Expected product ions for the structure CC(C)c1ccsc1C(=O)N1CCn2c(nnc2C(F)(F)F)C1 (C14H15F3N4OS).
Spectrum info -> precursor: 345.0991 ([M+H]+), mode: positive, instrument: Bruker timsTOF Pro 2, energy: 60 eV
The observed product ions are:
peak_list:
- [91.0549, 100.0]
- [135.0272, 75.8]
- [97.0113, 48.0]
- [125.0429, 27.9]
- [120.0575, 24.2]
- [153.0373, 22.6, "C8H9OS+"]
- [125.0070, 16.7]
- [134.0195, 14.1]
- [118.0223, 12.4]
- [138.0287, 10.2, "C3H3F3N3+"]
- [77.0388, 9.3]
- [191.0548, 9.1, "C6H6F3N4+"]
- [110.9908, 8.7, "C5H3OS+"]
- [111.0272, 8.2]
- [138.0137, 7.3]
- [85.0109, 6.8, "C4H5S+"]
CCS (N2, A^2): 172.9
